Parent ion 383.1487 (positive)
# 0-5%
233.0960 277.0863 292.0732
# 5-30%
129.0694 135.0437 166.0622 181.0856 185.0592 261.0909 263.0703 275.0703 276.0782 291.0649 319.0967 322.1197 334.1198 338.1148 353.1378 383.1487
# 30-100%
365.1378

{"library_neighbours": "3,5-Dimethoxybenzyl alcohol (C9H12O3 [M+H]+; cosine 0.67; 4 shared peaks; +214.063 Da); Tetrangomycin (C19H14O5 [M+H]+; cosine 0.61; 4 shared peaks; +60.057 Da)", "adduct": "[M+H-2H2O]+", "neutral_mass": "418.1628", "candidate_formulas": "C17H31N4O2PS2 (-0.1 ppm), C22H26O8 (-0.5 ppm), C14H29F2N4O4PS (+2.5 ppm), C17H29F3O6S (-2.7 ppm); 83 CHNOPSFCl formulas within 5 ppm", "formula": "C22H26O8", "smiles": "C(O)C1C(c2cc(OC)c(OC)c(OC)c2)c2cc3c(cc2C(O)C1CO)OCO3", "name": "Picropodophyllol", "instrument": "Orbitrap ID-X", "collision_energy": "NCE 15/20/60 merged"}
